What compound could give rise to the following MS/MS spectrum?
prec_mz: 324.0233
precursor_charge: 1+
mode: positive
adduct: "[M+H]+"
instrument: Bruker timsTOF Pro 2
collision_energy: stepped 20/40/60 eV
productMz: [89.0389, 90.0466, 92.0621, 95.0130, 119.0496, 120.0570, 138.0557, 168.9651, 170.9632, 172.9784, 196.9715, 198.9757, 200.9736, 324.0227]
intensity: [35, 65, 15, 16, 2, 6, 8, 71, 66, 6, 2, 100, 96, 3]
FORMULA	C14H14BrNO3
SMILES	O(C)c1ccc(Br)cc1CN(C)C(=O)c1ccco1
NAME	N-[(5-bromo-2-methoxyphenyl)methyl]-N-methylfuran-2-carboxamide
